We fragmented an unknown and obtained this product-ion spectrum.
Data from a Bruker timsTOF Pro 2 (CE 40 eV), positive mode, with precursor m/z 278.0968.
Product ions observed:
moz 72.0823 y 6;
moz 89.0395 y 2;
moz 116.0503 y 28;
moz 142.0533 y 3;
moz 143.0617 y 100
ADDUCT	[M+H]+
FORMULA	C13H15N3O2S
SMILES	O=S(=O)(Nc1cccc2cccnc12)N1CCCC1
